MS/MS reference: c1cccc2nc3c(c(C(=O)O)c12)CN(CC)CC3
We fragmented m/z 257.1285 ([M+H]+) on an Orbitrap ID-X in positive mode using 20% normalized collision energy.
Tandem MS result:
58.0650 128
156.0807 32
170.0965 61
200.0704 700
213.1386 30
257.1281 999
